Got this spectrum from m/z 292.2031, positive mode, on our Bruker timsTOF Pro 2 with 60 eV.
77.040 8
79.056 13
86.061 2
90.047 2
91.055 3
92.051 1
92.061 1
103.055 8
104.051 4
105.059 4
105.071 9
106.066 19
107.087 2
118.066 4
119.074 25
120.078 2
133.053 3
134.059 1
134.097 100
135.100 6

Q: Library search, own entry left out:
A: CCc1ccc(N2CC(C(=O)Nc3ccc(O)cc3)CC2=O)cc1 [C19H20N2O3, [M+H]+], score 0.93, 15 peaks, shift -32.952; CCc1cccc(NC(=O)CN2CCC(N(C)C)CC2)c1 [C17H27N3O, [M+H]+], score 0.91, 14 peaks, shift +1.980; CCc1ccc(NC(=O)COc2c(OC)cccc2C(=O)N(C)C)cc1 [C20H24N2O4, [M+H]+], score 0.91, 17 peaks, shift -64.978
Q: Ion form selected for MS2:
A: [M+H]+
Q: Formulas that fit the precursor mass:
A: C9H25N9S (+1.6 ppm), C16H25N3O2 (+3.9 ppm), C11H26ClN7 (+6.9 ppm), C11H23F2N7 (-8.5 ppm); 10 CHNOPSFCl formulas within 10 ppm
Q: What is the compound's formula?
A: C16H25N3O2
Q: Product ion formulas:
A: 134.097 C9H12N+; 119.074 C8H9N+; 106.066 C7H8N+; 105.071 C8H9+; 105.059 C7H7N+; 103.055 C8H7+; 79.056 C6H7+; 77.040 C6H5+
Q: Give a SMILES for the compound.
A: CCNC(=O)CN(CC)CC(=O)Nc1cccc(CC)c1
